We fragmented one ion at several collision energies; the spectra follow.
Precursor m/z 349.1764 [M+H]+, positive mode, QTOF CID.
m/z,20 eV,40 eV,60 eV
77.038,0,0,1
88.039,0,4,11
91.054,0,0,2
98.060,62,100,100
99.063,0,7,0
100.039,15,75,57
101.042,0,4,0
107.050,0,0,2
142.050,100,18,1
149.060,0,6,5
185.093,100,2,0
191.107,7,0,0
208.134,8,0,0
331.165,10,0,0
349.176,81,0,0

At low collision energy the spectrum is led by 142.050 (C6H8NO3+); at high energy, 98.060 (C5H8NO+) takes over.
What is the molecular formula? C18H24N2O5. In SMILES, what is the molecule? CC1(C)Cc2cccc(OCCNC(=O)CCN3CCOC3=O)c2O1.
